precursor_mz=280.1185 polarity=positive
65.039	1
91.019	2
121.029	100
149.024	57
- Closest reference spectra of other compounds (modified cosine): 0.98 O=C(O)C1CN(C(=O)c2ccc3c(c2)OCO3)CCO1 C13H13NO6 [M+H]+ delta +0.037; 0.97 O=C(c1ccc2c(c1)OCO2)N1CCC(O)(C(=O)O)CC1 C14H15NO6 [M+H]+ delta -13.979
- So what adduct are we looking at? [M+H]+
- Which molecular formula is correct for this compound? C14H17NO5
- Assigned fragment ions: 149.024 C8H5O3+, 121.029 C7H5O2+
- Annotated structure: CCOC(=O)C(C)(C)NC(=O)c1ccc2c(c1)OCO2
- Instrument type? Bruker timsTOF Pro 2
- Which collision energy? 60 eV
